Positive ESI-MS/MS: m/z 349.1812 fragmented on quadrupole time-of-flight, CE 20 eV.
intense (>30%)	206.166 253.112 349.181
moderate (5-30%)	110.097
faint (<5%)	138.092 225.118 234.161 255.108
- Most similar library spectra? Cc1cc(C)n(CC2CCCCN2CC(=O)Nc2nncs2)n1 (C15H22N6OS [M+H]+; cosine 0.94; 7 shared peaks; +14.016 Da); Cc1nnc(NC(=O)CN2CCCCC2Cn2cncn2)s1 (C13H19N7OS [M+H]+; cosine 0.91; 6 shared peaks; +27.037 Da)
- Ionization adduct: [M+H]+
- Possible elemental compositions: C16H24N6OS (+2.0 ppm), C13H22F6N4 (-2.7 ppm), C15H28N2O5S (+5.8 ppm); 47 CHNOPSFCl formulas within 10 ppm
- Identify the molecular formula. C16H24N6OS
- Rings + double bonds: 8
- Which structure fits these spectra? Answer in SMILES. Cc1cc(C)n(CC2CCCCN2CC(=O)Nc2nnc(C)s2)n1
